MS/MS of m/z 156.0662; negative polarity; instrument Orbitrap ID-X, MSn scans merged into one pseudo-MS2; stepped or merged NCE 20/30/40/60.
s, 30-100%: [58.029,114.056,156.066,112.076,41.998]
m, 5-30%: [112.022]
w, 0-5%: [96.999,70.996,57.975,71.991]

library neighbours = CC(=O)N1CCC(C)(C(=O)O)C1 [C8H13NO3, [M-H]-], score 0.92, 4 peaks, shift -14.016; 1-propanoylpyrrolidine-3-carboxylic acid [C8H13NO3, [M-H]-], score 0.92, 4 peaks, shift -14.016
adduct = [M-H]-
formula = C7H11NO3
smiles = CC(=O)N1CCC(C(=O)O)C1
